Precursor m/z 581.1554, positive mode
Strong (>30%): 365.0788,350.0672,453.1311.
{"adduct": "[M+H]+", "neutral_mass": "580.1483", "candidate_formulas": "C23H26FN6O9P (-0.3 ppm), C19H22F5N10O4P (-0.4 ppm), C23H30ClFN2O12 (+1.7 ppm), C29H21F5N6S (+2.2 ppm), C30H30Cl2N4O2S (+2.5 ppm); 420 CHNOPSFCl formulas within 5 ppm", "formula": "C23H26FN6O9P", "instrument": "Orbitrap ID-X", "collision_energy": "NCE 45"}
